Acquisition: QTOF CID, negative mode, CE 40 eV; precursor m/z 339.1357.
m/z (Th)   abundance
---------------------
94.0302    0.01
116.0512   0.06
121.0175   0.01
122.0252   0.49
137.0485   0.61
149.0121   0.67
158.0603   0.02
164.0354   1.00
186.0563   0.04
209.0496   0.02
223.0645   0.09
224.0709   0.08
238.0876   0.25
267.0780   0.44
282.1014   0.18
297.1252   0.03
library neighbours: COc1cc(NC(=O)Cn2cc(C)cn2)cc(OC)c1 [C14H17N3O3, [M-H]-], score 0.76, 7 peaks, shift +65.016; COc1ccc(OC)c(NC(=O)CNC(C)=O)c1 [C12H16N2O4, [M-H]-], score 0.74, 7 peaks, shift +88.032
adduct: [M-H]-
formula: C19H20N2O4
precursor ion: C19H19N2O4-
fragments: 282.1014 C16H14N2O3-; 238.0876 C15H12NO2-; 164.0354 C8H6NO3-; 137.0485 C7H7NO2-; 116.0512 C8H6N-
smiles: COc1ccc(NC(=O)C2Cc3ccccc3N2C(C)=O)cc1OC
